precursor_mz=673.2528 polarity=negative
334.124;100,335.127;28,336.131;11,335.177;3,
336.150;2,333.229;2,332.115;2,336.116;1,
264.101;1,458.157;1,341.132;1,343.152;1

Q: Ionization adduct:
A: [2M-H]-
Q: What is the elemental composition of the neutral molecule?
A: C15H20ClN5O2
Q: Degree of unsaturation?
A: 8
Q: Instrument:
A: Bruker timsTOF Pro 2
Q: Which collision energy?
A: stepped 20/40/60 eV
